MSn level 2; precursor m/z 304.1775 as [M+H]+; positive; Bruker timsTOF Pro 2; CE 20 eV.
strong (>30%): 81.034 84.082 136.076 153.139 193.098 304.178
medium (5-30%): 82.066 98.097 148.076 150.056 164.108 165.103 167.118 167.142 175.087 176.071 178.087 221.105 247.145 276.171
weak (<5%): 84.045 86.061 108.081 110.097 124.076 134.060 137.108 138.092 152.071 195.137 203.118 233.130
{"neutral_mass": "303.1695", "precursor_ion": "C15H22N5O2+", "diagnostic_ions": "84.082 = tetrahydropyridinium (piperidine type)", "formula": "C15H21N5O2", "rdbe": "8", "smiles": "Cc1c(C(=O)N(C)Cc2ccco2)nnn1C1CCNCC1"}
